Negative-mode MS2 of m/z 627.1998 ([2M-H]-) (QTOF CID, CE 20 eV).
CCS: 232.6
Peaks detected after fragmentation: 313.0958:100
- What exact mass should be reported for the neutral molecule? 314.1033
- So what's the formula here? C14H19ClN2O4
- Which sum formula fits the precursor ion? C28H37Cl2N4O8-
- Interpreted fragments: 313.0958 C14H18ClN2O4-
